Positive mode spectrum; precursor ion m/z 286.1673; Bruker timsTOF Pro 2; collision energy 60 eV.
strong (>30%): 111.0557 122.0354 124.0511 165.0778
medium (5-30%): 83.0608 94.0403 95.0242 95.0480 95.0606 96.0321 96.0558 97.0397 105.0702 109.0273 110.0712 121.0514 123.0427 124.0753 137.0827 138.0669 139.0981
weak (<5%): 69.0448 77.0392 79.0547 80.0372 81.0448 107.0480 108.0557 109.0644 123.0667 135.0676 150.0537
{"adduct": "[M+H]+", "neutral_mass": "285.1590", "candidate_formulas": "C12H20FN5O2 (-0.3 ppm), C7H21ClFN9 (+2.7 ppm), C15H19N5O (+3.7 ppm), C11H24FNO6 (+4.4 ppm), C11H25ClFN3O2 (-6.7 ppm); 14 CHNOPSFCl formulas within 10 ppm", "formula": "C15H19N5O", "fragments": "165.0778 C7H9N4O+, 139.0981 C6H11N4+, 124.0511 C5H6N3O+, 123.0427 C5H5N3O+, 122.0354 C5H4N3O+, 121.0514 C5H5N4+, 96.0558 C4H6N3+, 94.0403 C4H4N3+", "groups": "urea, benzene ring, pyrimidine", "smiles": "N(C(=O)Nc1cncnc1N(C)C)C(C)c1ccccc1"}
